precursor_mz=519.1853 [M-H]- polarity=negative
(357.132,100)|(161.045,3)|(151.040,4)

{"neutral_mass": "520.1945", "candidate_formulas": "C21H33ClN4O9 (-2.0 ppm), C29H27F3N4S (+3.3 ppm), C26H32O11 (-3.6 ppm), C21H23F3N10O3 (+3.7 ppm), C25H26FN8O2P (+4.9 ppm); 213 CHNOPSFCl formulas within 5 ppm", "formula": "C26H32O11", "np_class": "Shikimates and Phenylpropanoids / Lignans / Furofuranoid lignans", "smiles": "COc1cc(C2OCC3C(c4ccc(OC5OC(CO)C(O)C(O)C5O)c(OC)c4)OCC23)ccc1O", "name": "Symplocosin", "reported_from": "Cistanche tubulosa, Cistanche phelypaea and 14 more", "instrument": "Orbitrap ID-X", "collision_energy": "NCE 20"}
